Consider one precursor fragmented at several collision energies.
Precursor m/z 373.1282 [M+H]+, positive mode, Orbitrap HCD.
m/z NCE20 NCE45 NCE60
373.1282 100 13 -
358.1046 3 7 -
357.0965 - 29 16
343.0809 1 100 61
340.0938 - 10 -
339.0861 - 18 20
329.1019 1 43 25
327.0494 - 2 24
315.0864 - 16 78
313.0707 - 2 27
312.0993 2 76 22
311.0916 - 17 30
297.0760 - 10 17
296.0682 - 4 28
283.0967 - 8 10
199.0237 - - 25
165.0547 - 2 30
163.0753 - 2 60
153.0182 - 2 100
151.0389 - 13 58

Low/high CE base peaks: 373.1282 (C20H21O7+) / 153.0182 (C7H5O4+).
FRAGMENTS	357.0965 C19H17O7+, 343.0809 C18H15O7+, 339.0861 C19H15O6+, 329.1019 C18H17O6+, 315.0864 C17H15O6+, 313.0707 C17H13O6+, 312.0993 C18H16O5+, 311.0916 C18H15O5+
FORMULA	C20H20O7
CLASS	O-methylated flavonoids
NP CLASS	Shikimates and Phenylpropanoids / Flavonoids / Flavones
SMILES	COc1ccc(-c2cc(=O)c3c(OC)c(OC)c(OC)cc3o2)cc1OC
NAME	Sinensetin
REPORTED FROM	Citrus reticulata, Citrus deliciosa, among others
